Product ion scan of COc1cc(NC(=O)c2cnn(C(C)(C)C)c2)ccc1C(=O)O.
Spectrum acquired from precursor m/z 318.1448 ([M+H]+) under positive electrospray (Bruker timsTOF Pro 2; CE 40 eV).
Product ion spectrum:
Mass|abundance [%]|Ion
95.025|100|C4H3N2O+
150.056|12|C8H8NO2+
151.040|7|C8H7O3+
151.088|7|C8H11N2O+
244.072|2|C12H10N3O3+
CCS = 184.1
